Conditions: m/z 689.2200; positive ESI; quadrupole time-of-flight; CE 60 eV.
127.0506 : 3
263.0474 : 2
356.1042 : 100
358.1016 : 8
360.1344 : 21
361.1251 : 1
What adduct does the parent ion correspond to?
[2M+Na]+
What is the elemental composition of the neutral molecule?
C16H19N3O3S
Structure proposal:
CC1CCN(C(=O)CN2C(=O)CN(C)C2=O)c2ccccc2S1
Compound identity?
1-methyl-3-[2-(2-methyl-2,3,4,5-tetrahydro-1,5-benzothiazepin-5-yl)-2-oxoethyl]imidazolidine-2,4-dione
